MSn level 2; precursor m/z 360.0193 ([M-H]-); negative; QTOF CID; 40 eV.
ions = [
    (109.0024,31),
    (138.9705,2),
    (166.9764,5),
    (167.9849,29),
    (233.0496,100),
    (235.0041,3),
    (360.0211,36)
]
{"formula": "C14H11ClF3N3OS", "fragments": "167.9849 C3HF3N3S-", "smiles": "n1nc(NC(=O)C2(Cc3ccccc3Cl)CC2)sc1C(F)(F)F"}
